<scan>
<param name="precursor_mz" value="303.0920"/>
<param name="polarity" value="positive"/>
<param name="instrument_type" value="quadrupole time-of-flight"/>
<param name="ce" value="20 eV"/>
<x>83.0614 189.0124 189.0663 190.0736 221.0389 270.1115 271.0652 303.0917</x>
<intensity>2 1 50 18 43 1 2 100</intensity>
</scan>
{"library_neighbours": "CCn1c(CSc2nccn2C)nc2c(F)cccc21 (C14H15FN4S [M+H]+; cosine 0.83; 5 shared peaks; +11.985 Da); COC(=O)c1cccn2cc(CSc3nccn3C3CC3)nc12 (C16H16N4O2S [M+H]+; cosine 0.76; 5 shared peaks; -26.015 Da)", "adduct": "[M+H]+", "formula": "C14H14N4O2S", "smiles": "COC(=O)c1cccn2cc(CSc3nccn3C)nc12", "name": "methyl 2-{[(1-methyl-1H-imidazol-2-yl)sulfanyl]methyl}imidazo[1,2-a]pyridine-8-carboxylate"}
